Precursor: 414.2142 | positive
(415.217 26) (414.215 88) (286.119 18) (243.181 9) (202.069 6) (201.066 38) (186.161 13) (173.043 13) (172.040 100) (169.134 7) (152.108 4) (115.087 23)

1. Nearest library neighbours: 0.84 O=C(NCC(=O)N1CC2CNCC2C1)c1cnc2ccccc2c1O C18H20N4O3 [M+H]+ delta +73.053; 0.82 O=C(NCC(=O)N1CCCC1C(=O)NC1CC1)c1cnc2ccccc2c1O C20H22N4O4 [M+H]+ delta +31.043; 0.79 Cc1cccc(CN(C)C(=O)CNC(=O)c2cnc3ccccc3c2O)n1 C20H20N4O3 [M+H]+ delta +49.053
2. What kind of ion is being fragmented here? [M+H]+
3. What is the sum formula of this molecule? C21H27N5O4
4. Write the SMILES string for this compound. NC(=O)C1CCCN(CCCNC(=O)CNC(=O)c2cnc3ccccc3c2O)C1
5. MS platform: Bruker timsTOF Pro 2
6. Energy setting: 20/40/60 eV combined
7. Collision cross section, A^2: 201.8
